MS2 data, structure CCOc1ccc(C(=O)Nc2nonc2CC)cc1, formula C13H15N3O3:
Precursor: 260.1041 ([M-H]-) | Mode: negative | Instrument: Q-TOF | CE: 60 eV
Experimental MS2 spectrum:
88.018   6 / 89.026   14 / 92.026   100 / 117.021   41 / 143.025   3 /
146.024   2
CCS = 164.6
